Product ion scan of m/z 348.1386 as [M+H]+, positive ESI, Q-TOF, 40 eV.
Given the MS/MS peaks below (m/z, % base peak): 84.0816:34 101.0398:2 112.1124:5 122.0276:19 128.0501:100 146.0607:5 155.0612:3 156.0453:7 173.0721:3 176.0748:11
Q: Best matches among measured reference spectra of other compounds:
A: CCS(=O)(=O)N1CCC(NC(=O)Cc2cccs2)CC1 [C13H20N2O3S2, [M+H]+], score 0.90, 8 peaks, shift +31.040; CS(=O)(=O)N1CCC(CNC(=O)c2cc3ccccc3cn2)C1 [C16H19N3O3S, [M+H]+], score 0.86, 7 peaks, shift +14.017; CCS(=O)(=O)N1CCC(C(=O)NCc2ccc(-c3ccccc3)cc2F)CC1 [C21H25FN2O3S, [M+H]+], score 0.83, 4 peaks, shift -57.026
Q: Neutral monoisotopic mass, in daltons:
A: 347.1304
Q: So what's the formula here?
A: C17H21N3O3S
Q: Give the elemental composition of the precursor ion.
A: C17H22N3O3S+
Q: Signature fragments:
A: 84.0816 = tetrahydropyridinium (piperidine type)
Q: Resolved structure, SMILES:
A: CCS(=O)(=O)N1CCC(NC(=O)c2nccc3ccccc23)CC1
